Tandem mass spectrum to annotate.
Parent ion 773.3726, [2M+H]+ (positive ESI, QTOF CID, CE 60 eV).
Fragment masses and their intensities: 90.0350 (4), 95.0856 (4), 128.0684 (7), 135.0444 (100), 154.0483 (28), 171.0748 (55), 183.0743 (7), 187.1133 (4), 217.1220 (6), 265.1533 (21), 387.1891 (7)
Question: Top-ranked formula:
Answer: C19H25F3N2O3
Question: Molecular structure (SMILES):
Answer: CN(CCC(F)(F)F)C(=O)NCC1(c2ccc3c(c2)OCO3)CCCCC1
